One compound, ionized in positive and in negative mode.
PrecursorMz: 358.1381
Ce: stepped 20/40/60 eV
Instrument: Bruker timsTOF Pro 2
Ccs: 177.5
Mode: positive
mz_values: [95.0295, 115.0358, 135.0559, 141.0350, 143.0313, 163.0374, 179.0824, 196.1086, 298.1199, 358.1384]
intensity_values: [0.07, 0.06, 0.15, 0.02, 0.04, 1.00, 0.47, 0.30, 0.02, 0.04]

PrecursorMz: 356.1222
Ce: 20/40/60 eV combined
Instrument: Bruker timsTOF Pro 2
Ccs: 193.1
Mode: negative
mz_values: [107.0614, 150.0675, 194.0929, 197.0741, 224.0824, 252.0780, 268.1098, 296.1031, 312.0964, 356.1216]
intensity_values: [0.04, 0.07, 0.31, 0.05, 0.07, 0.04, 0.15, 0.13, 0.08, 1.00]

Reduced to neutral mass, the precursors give 357.1308 from 358.1381 as [M+H]+; 357.1295 from 356.1222 as [M-H]-.
Molecular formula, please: C16H18F3N3O3
Which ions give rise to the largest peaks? from the [M-H]- precursor, 312.0964 C14H13F3N3O2-; 296.1031 C16H14N3O3-; 224.0824 C13H10N3O-; 194.0929 C9H12N3O2-; 150.0675 C7H8N3O-
Predicted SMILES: Cc1occ(C(F)(F)F)c1CNC(=O)c1n[nH]c2c1CC(C)OC2C
